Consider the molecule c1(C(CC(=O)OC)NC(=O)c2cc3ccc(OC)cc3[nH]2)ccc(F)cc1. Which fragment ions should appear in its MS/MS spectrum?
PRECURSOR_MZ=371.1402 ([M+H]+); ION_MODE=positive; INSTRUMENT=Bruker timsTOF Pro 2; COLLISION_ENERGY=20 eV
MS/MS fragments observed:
<pre>
139.056; 82%
148.077; 13%
174.056; 89%
181.067; 14%
191.082; 100%
280.078; 6%
294.094; 8%
354.115; 8%
</pre>
CCS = 191.8
